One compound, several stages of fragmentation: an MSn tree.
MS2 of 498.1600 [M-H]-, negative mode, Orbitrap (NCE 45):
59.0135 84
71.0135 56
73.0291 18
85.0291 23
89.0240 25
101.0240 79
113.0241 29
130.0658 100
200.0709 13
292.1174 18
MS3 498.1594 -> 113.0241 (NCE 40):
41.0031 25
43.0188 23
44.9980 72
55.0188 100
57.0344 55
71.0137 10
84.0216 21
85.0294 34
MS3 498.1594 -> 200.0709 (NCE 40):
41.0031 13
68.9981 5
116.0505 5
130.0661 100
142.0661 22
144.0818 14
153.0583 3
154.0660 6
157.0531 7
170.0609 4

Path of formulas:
C22H28NO12- -(C17H23NO9)-> C5H5O3-
C22H28NO12- -(C10H18O10)-> C12H10NO2-
Formula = C22H29NO12
Class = 1-pyranosylindoles
Smiles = C1(OC2C(O)C(O)C(CO)OC2n2cc(CC(=O)O)c3ccccc32)OC(CO)C(O)C(O)C1O
